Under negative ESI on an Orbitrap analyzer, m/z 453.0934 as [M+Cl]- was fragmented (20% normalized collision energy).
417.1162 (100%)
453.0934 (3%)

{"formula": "C20H17F3N4O3", "fragments": "417.1162 C20H16F3N4O3-", "neutral_losses": "ClH (hydrogen chloride) to 417.1162", "class": "Organoheterocyclic compounds > Diazines > Pyrimidines and pyrimidine derivatives", "name": "GNF-5", "smiles": "O=C(NCCO)c1cccc(-c2cc(Nc3ccc(OC(F)(F)F)cc3)ncn2)c1"}
